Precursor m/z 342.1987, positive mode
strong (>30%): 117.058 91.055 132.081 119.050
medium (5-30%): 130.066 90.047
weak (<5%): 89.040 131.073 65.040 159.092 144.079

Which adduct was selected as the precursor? [M+H]+
Formula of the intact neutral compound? C20H24FN3O
Inferred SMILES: CN(C)C(=O)c1cccc(CN2CCC(F)(c3ccccn3)CC2)c1
MS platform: Bruker timsTOF Pro 2
Energy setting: 60 eV
Collision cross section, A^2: 178.9
